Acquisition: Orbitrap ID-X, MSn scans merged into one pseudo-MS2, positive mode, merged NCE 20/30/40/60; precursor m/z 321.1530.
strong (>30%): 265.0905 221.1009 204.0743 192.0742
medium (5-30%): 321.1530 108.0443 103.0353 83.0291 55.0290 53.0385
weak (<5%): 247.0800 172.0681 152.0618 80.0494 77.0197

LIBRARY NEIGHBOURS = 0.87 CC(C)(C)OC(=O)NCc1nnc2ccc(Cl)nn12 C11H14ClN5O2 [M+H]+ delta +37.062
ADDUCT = [M+H]+
FORMULA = C13H19F3N4O2
FRAGMENTS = 265.0905 C9H12F3N4O2+; 204.0743 C8H9F3N3+; 192.0742 C7H9F3N3+
NEUTRAL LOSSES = C4H8 (butene) to 265.0905
SMILES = CC(C)(C)OC(=O)NCc1nnc2n1CC(C(F)(F)F)CC2
